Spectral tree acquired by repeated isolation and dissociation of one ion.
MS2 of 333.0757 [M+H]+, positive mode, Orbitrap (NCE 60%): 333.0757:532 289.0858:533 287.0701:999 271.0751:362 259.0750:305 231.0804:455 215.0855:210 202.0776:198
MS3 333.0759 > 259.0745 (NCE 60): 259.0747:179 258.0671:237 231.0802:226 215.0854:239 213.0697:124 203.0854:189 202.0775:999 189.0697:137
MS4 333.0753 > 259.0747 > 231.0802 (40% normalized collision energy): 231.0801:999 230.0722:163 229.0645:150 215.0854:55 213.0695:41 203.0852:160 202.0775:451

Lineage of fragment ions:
C20H13O5+ -(C2H2O3)-> C18H11O2+ -(CO)-> C17H11O+
What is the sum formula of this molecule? C20H12O5. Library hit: fluorescein. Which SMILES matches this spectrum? O=C1OC2(c3ccc(O)cc3Oc3cc(O)ccc32)c2ccccc21.
